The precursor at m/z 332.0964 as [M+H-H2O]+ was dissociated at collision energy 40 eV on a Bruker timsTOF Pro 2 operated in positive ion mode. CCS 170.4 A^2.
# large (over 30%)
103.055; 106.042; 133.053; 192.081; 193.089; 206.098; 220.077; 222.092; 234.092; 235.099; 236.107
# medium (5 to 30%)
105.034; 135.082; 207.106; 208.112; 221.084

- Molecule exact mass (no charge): 349.0984
- Diagnostic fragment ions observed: 105.034 = benzoyl
- Formula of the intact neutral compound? C17H19NO5S
- Equivalents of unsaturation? 9
- Give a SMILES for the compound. COCCc1ccc(S(=O)(=O)Nc2cccc(C)c2C(=O)O)cc1
